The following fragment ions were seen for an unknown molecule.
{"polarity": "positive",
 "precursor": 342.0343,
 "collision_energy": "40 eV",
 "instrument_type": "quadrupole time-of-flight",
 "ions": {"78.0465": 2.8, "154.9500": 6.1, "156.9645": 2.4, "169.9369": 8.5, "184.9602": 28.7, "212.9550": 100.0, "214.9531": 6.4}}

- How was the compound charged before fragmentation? [M+H]+
- Anyone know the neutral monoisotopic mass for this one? 341.0263
- Peak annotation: 212.9550 C8H6BrO2+; 184.9602 C7H6BrO+; 169.9369 C6H3BrO+; 154.9500 C6H4Br+
- Precursor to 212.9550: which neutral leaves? C6H11NO2
- Give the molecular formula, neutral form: C14H16BrNO4
- rdbe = 7
- Give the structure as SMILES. COc1ccc(Br)c(C(=O)N2CCC(C)(C(=O)O)C2)c1
- What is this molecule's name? 1-(2-bromo-5-methoxybenzoyl)-3-methylpyrrolidine-3-carboxylic acid
